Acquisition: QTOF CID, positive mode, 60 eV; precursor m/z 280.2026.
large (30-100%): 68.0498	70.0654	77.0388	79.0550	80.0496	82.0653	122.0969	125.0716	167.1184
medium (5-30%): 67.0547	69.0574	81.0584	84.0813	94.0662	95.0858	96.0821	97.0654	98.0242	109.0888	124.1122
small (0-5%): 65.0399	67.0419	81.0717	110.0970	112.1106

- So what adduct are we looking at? [M+H]+
- Anyone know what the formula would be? C15H25N3O2
- Record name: 3-[(1-cyclopropylpyrrolidin-3-yl)methyl]-1-{7-oxabicyclo[2.2.1]heptan-2-yl}urea
- Best-matching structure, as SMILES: O=C(NCC1CCN(C2CC2)C1)NC1CC2CCC1O2
